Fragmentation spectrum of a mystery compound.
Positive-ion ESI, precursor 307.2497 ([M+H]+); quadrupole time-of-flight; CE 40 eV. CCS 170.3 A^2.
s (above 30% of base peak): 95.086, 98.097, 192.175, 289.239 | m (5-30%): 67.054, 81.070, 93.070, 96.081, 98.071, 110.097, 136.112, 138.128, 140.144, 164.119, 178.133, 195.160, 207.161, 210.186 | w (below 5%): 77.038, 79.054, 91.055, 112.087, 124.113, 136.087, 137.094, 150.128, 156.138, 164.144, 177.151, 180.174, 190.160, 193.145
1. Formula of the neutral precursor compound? C17H30N4O
2. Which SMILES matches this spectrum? Cc1nc(C)n(CC2CCCN(CC3(O)CCCCC3)C2)n1
